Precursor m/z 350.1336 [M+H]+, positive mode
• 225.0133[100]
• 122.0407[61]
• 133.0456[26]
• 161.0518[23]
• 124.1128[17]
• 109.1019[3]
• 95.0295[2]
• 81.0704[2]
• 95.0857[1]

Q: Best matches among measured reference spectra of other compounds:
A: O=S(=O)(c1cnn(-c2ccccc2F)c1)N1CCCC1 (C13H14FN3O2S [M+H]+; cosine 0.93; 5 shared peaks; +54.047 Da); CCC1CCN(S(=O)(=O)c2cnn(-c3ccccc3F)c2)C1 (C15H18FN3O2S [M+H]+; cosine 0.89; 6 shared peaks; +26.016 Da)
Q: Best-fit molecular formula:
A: C17H20FN3O2S
Q: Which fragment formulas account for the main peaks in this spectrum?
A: 225.0133 C9H6FN2O2S+, 161.0518 C9H6FN2+, 124.1128 C8H14N+
Q: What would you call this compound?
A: 2-{[1-(2-fluorophenyl)-1H-pyrazol-4-yl]sulfonyl}-2-azaspiro[4.4]nonane
Q: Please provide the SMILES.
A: O=S(=O)(c1cnn(-c2ccccc2F)c1)N1CCC2(CCCC2)C1
Q: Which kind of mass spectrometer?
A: Bruker timsTOF Pro 2
Q: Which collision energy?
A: 40 eV
Q: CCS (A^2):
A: 180.9
